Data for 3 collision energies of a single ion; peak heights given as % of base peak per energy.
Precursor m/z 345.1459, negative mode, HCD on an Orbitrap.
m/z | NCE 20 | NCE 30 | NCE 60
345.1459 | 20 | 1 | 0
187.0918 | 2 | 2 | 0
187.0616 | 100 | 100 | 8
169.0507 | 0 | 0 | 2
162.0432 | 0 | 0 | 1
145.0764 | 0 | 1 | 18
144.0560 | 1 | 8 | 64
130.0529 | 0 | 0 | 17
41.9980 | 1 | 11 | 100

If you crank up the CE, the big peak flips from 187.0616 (C9H7N4O-) to 41.9980 (CNO-).
1. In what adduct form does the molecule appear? [M-H]-
2. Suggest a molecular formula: C19H18N6O
3. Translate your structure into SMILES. Cn1c(CCNC(=O)c2cc(-c3ccccn3)n[nH]2)nc2ccccc21
